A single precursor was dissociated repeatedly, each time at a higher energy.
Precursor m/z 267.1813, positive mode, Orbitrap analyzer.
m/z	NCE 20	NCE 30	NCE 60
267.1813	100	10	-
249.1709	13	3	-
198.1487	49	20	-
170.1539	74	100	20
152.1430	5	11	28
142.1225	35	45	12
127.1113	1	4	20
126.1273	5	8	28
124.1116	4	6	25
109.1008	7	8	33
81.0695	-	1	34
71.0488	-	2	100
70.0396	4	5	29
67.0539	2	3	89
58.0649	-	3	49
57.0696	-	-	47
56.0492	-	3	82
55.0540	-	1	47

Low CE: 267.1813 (C13H23N4O2+) most intense. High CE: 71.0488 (C4H7O+) most intense.
Q: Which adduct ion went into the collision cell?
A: [M+H]+
Q: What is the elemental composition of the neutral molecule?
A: C13H22N4O2
Q: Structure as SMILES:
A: CCCC1(CO)CCCN1C(=O)C(C)n1cncn1
